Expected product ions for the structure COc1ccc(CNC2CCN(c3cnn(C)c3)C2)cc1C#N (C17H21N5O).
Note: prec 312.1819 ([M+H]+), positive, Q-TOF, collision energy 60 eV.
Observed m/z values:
65.0397 | 81; 76.0323 | 39; 77.0395 | 240;
81.0453 | 53; 83.0611 | 45; 91.0547 | 1000;
95.0611 | 197; 96.0684 | 119; 103.0420 | 142;
105.0346 | 42; 108.0563 | 745; 110.0714 | 62;
117.0581 | 148; 118.0655 | 100; 119.0498 | 88;
122.0720 | 122; 123.0800 | 98; 124.0877 | 372;
146.0605 | 318; 148.0874 | 77
